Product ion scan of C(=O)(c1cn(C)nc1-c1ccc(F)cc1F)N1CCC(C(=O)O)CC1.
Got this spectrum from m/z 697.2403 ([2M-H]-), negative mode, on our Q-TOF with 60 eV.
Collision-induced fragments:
```text
136.0202 8
165.1030 21
203.0988 16
216.0577 31 C11H7FN3O-
348.1165 100 C17H16F2N3O3-
```
